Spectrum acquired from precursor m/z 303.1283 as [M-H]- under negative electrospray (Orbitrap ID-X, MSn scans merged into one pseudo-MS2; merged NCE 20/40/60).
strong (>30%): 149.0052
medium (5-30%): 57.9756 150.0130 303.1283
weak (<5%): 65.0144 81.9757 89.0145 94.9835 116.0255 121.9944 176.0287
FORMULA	C15H20N4OS
SMILES	c1cc2sc(NC3CCN(C4CCOCC4)C3)nc2cn1
